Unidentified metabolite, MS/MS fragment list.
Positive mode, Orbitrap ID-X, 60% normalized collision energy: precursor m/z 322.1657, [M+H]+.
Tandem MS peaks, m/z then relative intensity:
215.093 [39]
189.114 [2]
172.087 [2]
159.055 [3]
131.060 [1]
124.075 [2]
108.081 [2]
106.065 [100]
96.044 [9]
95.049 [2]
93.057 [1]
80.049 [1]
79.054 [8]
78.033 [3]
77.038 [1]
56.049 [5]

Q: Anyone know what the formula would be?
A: C18H19N5O
Q: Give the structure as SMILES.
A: CCc1cccnc1C(=O)Nc1cccc(-c2nnc(C)n2C)c1
